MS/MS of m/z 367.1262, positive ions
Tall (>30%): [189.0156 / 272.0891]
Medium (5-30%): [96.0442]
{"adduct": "[M+H]+", "formula": "C18H17F3N2O3", "precursor_ion": "C18H18F3N2O3+", "fragments": "272.0891 C13H13F3NO2+; 189.0156 C8H4F3O2+; 96.0442 C5H6NO+", "rdbe": "10", "smiles": "O=C(c1ccc(OC(F)(F)F)cc1)N1CCCC(Oc2ccncc2)C1", "instrument": "Orbitrap ID-X", "collision_energy": "NCE 30"}
